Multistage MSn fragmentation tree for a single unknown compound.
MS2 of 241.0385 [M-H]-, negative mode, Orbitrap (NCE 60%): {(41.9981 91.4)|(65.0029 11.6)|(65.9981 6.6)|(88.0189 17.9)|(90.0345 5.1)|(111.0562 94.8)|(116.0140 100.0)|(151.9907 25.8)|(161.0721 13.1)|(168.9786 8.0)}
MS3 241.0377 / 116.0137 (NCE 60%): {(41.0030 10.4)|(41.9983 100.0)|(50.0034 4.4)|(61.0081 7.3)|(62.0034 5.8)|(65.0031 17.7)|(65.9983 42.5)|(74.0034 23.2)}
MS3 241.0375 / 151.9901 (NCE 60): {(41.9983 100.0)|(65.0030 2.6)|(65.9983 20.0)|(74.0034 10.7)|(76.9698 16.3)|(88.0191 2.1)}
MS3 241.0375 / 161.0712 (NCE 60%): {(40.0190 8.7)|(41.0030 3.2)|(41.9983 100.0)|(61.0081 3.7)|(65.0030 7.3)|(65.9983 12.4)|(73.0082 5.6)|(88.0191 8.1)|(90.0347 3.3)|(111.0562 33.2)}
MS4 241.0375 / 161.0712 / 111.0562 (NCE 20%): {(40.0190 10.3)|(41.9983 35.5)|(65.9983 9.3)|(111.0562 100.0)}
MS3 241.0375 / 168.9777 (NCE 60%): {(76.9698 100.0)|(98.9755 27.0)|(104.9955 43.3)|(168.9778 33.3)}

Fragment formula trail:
C10H10ClN2O3-, minus C3H8ClNO2 gives C7H2NO-
C10H10ClN2O3-, minus C3H7NO2 gives C7H3ClNO-
C10H10ClN2O3-, minus CHClO2 gives C9H9N2O-, minus C4H2 gives C5H7N2O-
1. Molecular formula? C10H11ClN2O3
2. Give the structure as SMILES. CN(C)C(=O)Nc1ccc(C(=O)O)c(Cl)c1
3. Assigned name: 2-chloro-4-[(dimethylcarbamoyl)amino]benzoic acid
